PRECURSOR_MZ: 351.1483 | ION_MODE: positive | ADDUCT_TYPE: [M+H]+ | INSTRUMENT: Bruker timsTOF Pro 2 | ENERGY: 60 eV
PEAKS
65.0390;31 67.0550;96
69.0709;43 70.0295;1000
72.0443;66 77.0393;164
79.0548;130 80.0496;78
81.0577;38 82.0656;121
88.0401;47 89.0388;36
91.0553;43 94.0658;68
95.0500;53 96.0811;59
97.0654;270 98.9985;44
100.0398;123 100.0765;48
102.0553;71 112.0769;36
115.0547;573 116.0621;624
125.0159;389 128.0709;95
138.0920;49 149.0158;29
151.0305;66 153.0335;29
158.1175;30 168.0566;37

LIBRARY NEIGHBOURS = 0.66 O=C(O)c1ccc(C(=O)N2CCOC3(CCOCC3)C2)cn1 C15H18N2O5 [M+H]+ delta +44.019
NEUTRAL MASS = 350.1397
CANDIDATE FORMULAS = C13H20F2N4O5 (+2.4 ppm), C11H25F3N4OS2 (-3.3 ppm), C18H23ClN2O3 (+3.7 ppm), C12H24ClN6O2P (+6.7 ppm), C10H20FN8O3P (+8.6 ppm); 71 CHNOPSFCl formulas within 10 ppm
FORMULA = C18H23ClN2O3
FRAGMENTS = 125.0159 C7H6Cl+, 116.0621 C9H8+, 115.0547 C9H7+, 97.0654 C6H9O+, 70.0295 C3H4NO+
DIAGNOSTIC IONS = 125.0159 = chlorobenzyl; 77.0393 = phenyl
RDBE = 8
SMILES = O=C(NC1CC1c1cccc(Cl)c1)N1CCOC2(CCOCC2)C1
NAME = N-[(1R,2S)-2-(3-chlorophenyl)cyclopropyl]-1,9-dioxa-4-azaspiro[5.5]undecane-4-carboxamide
